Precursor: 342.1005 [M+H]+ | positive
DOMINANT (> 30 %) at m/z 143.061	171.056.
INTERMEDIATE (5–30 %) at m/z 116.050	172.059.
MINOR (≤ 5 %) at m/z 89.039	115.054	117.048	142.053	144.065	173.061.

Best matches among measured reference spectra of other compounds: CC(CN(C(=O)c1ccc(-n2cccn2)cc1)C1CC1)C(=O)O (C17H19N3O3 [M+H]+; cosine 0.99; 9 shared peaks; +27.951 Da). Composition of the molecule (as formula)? C18H16ClN3O2. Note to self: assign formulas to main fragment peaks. 171.056 C10H7N2O+; 143.061 C9H7N2+; 142.053 C9H6N2+; 116.050 C8H6N+. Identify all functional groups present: amide; methoxy; benzene ring; pyrazole; aryl chloride. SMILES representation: COc1cc(Cl)c(C)cc1NC(=O)c1ccc(-n2cccn2)cc1. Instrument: Bruker timsTOF Pro 2. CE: 40 eV. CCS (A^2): 183.0.
